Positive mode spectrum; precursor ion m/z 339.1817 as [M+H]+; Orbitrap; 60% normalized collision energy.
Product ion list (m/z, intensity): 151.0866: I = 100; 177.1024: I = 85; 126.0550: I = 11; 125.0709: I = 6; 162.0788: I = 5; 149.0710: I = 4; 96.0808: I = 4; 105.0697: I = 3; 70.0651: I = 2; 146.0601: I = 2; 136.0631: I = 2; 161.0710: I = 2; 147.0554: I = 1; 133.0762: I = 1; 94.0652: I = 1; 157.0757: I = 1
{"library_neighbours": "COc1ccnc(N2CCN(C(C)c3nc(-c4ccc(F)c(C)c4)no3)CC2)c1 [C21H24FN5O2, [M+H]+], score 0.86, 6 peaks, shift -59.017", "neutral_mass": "338.1743", "candidate_formulas": "C19H22N4O2 (+0.4 ppm), C11H26N6O4S (+2.4 ppm), C12H19FN10O (+5.0 ppm); 21 CHNOPSFCl formulas within 5 ppm", "formula": "C19H22N4O2", "smiles": "COc1ccnc(N2CCN(C(C)c3nc4ccccc4o3)CC2)c1"}
